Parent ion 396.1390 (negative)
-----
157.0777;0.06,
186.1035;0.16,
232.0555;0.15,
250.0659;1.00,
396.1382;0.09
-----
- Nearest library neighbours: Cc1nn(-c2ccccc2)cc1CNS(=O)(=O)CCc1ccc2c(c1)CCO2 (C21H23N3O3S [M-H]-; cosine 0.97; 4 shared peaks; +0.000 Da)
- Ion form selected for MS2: [M-H]-
- Best-fit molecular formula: C21H23N3O3S
- What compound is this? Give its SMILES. Cn1cc(CNS(=O)(=O)CCc2ccc3c(c2)CCO3)c(-c2ccccc2)n1
- Which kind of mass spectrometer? Bruker timsTOF Pro 2
- CE: 20 eV
- Collision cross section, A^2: 197.2
